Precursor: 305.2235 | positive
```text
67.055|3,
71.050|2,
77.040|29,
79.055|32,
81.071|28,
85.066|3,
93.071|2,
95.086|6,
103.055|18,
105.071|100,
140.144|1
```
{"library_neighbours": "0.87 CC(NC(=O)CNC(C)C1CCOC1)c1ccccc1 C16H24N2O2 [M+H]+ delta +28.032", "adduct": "[M+H]+", "candidate_formulas": "C11H28N8S (+1.5 ppm), C17H33ClO2 (-2.2 ppm), C18H28N2O2 (+3.8 ppm), C13H29ClN6 (+6.6 ppm), C11H25FN8O (+8.8 ppm); 10 CHNOPSFCl formulas within 10 ppm", "formula": "C18H28N2O2", "groups": "urea; benzene ring", "smiles": "O=C(NCc1ccccc1C)NCC1CCCOC1C(C)C", "instrument": "Bruker timsTOF Pro 2", "collision_energy": "60 eV"}
